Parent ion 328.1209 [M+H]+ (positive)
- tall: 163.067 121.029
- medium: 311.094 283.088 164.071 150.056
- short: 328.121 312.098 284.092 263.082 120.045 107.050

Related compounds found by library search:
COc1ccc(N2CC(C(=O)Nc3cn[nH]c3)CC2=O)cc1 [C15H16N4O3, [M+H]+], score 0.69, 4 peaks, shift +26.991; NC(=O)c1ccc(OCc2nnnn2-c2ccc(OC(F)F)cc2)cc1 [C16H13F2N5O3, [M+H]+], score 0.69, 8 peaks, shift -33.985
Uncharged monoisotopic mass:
327.1132
What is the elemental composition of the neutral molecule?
C16H14FN5O2
What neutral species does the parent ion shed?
H3N (ammonia) to 311.094
Unsaturation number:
12
Canonical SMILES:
Cc1ccc(F)c(-n2nnnc2COc2ccccc2C(N)=O)c1
Which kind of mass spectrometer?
Bruker timsTOF Pro 2
Energy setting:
20 eV
Collision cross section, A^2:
255.1
